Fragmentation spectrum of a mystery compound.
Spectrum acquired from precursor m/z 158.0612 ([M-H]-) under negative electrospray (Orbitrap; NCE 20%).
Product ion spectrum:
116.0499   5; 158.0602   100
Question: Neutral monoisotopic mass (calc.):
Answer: 159.0684
Question: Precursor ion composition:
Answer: C10H8NO-
Question: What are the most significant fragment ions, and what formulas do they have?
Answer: 116.0499 C8H6N-
Question: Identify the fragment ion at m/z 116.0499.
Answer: C8H6N-
Question: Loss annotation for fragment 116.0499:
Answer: C2H2O
Question: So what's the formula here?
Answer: C10H9NO
Question: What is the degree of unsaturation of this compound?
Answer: 7
Question: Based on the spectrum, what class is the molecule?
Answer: Indoles and derivatives
Question: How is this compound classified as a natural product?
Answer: Alkaloids; Tryptophan alkaloids; Simple indole alkaloids
Question: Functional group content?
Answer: ketone, benzene ring, indole
Question: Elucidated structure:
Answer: CC(=O)c1c[nH]c2ccccc12
Question: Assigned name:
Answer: 3-Acetylindole
